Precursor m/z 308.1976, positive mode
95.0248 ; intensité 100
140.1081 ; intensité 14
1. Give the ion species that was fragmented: [M+H]+
2. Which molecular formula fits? C16H25N3O3
3. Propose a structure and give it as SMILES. CC(C)(C)n1cc(C(=O)N2CCCCC2CCC(=O)O)cn1
4. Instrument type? Bruker timsTOF Pro 2
5. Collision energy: 60 eV
6. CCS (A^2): 177.2
